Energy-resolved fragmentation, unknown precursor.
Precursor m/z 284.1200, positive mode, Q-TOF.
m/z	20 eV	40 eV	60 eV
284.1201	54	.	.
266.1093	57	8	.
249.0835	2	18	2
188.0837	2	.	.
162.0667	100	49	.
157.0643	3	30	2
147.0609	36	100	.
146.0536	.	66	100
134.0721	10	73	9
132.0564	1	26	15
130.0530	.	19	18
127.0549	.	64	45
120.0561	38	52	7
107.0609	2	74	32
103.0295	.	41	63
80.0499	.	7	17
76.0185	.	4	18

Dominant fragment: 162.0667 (C8H8N3O+) at low energy, 146.0536 (C10H7F+) at high energy.
State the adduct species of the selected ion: [M+H]+
Major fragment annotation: 266.1093 C16H13FN3+, 249.0835 C16H10FN2+, 162.0667 C8H8N3O+, 147.0609 C10H8F+, 146.0536 C10H7F+, 130.0530 C8H6N2+, 120.0561 C6H6N3+, 107.0609 C6H7N2+
Based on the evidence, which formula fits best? C16H14FN3O
Annotated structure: N#Cc1cccnc1N1CC(O)CC1c1cccc(F)c1
Annotated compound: 2-[2-(3-fluorophenyl)-4-hydroxypyrrolidin-1-yl]pyridine-3-carbonitrile
